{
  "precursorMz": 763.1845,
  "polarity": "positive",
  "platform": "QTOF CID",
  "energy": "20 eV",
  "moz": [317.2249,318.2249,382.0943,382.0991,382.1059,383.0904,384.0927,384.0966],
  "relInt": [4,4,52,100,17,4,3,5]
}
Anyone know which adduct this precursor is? [2M+H]+. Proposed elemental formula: C18H15N5O3S.
